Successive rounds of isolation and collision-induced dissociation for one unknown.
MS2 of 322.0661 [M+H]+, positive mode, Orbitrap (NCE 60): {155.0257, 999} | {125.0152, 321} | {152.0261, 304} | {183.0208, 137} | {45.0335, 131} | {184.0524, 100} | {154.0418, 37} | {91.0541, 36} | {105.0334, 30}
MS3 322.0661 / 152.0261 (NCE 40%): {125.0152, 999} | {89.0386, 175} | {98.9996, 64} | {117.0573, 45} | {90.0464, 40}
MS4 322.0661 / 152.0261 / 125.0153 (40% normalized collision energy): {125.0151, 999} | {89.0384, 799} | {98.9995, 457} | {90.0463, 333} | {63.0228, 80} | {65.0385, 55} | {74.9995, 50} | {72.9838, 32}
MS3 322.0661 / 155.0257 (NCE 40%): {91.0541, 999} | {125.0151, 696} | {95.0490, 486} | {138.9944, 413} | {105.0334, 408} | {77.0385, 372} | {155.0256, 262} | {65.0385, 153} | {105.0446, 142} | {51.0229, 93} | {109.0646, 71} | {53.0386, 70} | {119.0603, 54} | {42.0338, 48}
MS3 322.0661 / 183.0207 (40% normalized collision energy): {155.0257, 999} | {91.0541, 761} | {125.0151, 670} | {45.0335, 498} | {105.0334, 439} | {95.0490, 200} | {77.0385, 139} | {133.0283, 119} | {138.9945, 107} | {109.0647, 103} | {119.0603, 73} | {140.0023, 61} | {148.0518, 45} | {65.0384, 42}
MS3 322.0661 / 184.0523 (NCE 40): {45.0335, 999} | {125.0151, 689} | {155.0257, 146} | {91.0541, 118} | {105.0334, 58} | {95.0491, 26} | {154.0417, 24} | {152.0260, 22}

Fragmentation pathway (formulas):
C16H17ClNO2S+, minus C8H10O2S gives C8H7ClN+, minus CHN gives C7H6Cl+
C16H17ClNO2S+, minus C8H9NOS gives C8H8ClO+
C16H17ClNO2S+, minus C7H9NS gives C9H8ClO2+
C16H17ClNO2S+, minus C7H6OS gives C9H11ClNO+
formula	C16H16ClNO2S
class	Carboxylic acids and derivatives / Amino acids, peptides, and analogues
smiles	COC(=O)C(c1ccccc1Cl)N1CCc2ccsc2C1
